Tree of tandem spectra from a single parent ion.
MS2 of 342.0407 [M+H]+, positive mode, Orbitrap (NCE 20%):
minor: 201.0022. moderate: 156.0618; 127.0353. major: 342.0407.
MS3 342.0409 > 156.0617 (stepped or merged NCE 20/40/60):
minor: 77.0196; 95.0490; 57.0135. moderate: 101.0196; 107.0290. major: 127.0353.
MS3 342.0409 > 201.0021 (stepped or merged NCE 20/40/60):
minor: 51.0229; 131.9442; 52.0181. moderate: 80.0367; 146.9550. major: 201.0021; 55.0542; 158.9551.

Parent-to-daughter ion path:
C14H15BrF2N3+ -(C6H7BrN2)-> C8H8F2N+
C14H15BrF2N3+ -(C7H5F2N)-> C7H10BrN2+
Molecular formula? C14H14BrF2N3
What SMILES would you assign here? Fc1ccc(CN2CC(Cn3cc(Br)cn3)C2)cc1F
